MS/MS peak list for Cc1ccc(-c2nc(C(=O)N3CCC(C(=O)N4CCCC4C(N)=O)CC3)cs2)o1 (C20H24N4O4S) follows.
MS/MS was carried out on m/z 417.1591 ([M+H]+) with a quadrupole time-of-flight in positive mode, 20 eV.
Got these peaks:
417.1606|100(C20H25N4O4S+) 303.0803|75(C15H15N2O3S+) 372.1390|29(C19H22N3O3S+) 400.1343|14(C20H22N3O4S+) 275.0861|8(C14H15N2O2S+)
Collision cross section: 190.2
